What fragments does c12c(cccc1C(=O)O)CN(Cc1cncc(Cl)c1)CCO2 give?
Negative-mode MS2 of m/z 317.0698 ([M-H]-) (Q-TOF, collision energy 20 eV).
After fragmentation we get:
{"moz": [273.081,126.012,317.069,167.038,273.069,131.063,107.049], "abundance": [1.00,0.46,0.38,0.24,0.13,0.05,0.05]}
